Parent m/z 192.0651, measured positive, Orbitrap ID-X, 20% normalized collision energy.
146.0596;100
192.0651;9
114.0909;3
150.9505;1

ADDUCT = [M+H]+
CANDIDATE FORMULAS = C8H11F2NS (-1.1 ppm), C10H9NO3 (-2.2 ppm), C5H10ClN5O (+2.3 ppm), C5H9F4NO2 (+4.6 ppm)
FORMULA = C10H9NO3
PRECURSOR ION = C10H10NO3+
SMILES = O=C1CC(C(=O)O)c2ccccc2N1
